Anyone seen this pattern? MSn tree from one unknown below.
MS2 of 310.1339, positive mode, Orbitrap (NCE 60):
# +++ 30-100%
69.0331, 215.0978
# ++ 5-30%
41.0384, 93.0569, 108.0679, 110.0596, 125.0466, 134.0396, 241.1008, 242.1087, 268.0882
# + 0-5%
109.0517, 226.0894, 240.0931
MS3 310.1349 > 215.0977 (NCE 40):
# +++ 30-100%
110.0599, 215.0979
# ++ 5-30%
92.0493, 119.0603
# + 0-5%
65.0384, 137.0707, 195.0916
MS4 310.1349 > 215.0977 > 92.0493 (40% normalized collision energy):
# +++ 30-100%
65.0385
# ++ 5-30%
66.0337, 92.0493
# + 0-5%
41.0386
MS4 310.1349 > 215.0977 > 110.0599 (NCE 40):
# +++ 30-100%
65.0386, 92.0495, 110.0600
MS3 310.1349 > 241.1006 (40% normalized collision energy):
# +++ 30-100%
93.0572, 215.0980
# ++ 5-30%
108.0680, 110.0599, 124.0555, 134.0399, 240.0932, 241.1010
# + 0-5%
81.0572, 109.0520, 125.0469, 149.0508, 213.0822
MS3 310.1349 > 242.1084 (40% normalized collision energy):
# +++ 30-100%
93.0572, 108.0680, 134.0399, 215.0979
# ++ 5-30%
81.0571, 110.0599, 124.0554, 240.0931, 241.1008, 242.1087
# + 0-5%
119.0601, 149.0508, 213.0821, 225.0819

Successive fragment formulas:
C18H17FN3O+ -(C4H5O)-> C14H12FN3+
C18H17FN3O+ -(C4H4O)-> C14H13FN3+
What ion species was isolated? [M+H]+
Formula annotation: C18H16FN3O
Chemotaxonomic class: Imidazoles
Annotation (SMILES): Cc1ccn2c(NC(=O)C3CC3)c(-c3ccc(F)cc3)nc2c1
